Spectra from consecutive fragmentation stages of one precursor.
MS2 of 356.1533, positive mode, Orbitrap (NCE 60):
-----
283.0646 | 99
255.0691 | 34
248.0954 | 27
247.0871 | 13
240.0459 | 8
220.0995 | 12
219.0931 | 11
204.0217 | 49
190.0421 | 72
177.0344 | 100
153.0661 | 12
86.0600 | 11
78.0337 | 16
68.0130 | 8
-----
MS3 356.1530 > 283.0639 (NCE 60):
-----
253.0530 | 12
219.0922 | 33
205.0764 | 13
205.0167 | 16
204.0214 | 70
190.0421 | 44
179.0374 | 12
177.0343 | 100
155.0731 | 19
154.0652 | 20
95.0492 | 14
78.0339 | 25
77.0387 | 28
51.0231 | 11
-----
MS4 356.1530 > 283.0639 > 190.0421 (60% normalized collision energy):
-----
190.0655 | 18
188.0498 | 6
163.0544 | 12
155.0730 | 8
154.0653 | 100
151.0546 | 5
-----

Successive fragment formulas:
C20H23ClN3O+ -(C4H11N)-> C16H12ClN2O+
ADDUCT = [M+H]+
FORMULA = C20H22ClN3O
NAME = N-tert-butyl isoquine
SMILES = CC(C)(C)NCc1ccc(Nc2ccnc3cc(Cl)ccc23)cc1O
